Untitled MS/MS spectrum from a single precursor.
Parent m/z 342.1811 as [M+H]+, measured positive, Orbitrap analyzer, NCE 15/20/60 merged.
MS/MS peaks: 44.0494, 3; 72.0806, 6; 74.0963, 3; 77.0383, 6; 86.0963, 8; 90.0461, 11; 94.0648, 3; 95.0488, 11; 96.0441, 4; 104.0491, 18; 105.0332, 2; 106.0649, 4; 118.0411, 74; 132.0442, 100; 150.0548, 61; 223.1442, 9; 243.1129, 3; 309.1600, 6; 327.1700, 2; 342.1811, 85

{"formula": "C19H23N3O3", "class": "Benzenoids > Benzene and substituted derivatives > N-phenylureas", "groups": "amide; urea; benzene ring", "smiles": "CCCCN(Cc1ccc(C(=O)NO)cc1)C(=O)Nc1ccccc1", "name": "Nexturastat A"}
